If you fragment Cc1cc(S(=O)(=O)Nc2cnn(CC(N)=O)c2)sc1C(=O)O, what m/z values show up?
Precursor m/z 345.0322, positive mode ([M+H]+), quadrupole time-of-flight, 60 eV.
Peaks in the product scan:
- HIGH (30-100%): 83.0476, 94.0402 [C4H4N3+], 94.9951 [C5H3S+], 170.9572 [C6H3O2S2+]
- MID (5-30%): 68.0366 [C3H4N2+], 85.0390, 96.0553 [C4H6N3+], 142.9627 [C5H3OS2+]
